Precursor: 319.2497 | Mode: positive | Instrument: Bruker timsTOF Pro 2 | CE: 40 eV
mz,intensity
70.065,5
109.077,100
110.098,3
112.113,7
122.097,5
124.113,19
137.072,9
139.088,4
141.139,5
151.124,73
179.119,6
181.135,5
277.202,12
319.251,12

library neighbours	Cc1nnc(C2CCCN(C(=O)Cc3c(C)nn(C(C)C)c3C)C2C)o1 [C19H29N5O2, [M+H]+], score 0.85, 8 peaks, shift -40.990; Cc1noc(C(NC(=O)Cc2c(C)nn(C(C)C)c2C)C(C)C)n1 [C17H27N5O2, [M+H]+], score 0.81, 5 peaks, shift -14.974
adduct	[M+H]+
formula	C18H30N4O
groups	amide; tertiary amine; pyrrolidine; pyrazole
smiles	Cc1nn(C(C)C)c(C)c1CC(=O)NCC1CCN(C2CC2)C1
